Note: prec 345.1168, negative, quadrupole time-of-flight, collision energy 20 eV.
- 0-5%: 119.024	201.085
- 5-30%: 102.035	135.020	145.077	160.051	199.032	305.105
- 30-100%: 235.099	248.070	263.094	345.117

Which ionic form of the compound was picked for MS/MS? [M-H]-
Which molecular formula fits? C17H16F2N4O2
Write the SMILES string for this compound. CN(Cc1cccc(C#N)c1)C(=O)Nc1cccnc1OCC(F)F
